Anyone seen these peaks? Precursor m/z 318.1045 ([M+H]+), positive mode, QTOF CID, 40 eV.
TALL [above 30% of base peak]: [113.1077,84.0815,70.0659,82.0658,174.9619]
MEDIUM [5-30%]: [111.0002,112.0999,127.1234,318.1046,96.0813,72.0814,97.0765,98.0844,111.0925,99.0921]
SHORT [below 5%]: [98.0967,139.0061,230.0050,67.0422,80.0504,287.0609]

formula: C13H20ClN3O2S
groups: tertiary amine; sulfonamide; benzene ring; piperazine; aryl chloride
smiles: CN1CCN(C)C(CNS(=O)(=O)c2ccc(Cl)cc2)C1
